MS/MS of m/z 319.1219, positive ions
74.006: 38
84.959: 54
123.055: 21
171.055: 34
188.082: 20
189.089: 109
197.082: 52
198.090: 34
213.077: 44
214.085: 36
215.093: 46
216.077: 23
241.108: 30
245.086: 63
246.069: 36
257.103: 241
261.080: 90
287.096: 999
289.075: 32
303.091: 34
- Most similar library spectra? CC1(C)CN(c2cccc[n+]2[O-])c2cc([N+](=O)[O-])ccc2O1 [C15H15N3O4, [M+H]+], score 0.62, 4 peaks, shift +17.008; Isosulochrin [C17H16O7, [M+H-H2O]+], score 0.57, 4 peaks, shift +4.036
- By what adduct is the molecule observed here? [M+H]+
- Formula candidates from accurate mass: C15H18N4O2S (-1.3 ppm), C16H24Cl2O2 (-2.2 ppm), C10H18F4N4OS (+2.8 ppm), C8H21ClFN6O2P (+3.2 ppm), C12H19FN4O3S (-4.9 ppm); 28 CHNOPSFCl formulas within 5 ppm
- What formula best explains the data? C15H18N4O2S
- MS2 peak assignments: 287.096 C14H15N4OS+; 261.080 C12H13N4OS+; 257.103 C13H13N4O2+; 245.086 C12H13N4S+; 197.082 C11H9N4+
- Neutral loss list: CH4O (methanol) to 287.096
- Proposed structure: COc1ccc(NC(C)=O)cc1Nc1nc(SC)ncc1C
- MS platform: Orbitrap ID-X
- Energy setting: 60% (normalized)
